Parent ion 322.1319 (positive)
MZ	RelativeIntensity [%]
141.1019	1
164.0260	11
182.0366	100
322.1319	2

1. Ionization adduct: [M+H]+
2. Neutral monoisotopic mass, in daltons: 321.1244
3. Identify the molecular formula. C16H20ClN3O2
4. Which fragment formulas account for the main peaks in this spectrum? 182.0366 C9H9ClNO+, 164.0260 C9H7ClN+
5. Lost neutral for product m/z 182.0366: C7H12N2O
6. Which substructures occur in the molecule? amide; lactam; aniline nitrogen; benzene ring; piperazine; aryl chloride
7. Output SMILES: CCNc1ccc(Cl)cc1C(=O)N1CCN(C2CC2)C(=O)C1
8. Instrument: Orbitrap ID-X
9. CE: 20% (normalized)
